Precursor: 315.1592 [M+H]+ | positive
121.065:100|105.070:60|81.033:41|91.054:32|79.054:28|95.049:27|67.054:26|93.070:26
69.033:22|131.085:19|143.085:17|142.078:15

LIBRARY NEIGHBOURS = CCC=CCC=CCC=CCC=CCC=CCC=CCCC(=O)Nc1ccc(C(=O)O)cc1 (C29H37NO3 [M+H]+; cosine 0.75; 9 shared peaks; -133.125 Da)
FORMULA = C19H22O4
INSTRUMENT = Orbitrap ID-X
COLLISION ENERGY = NCE 60%
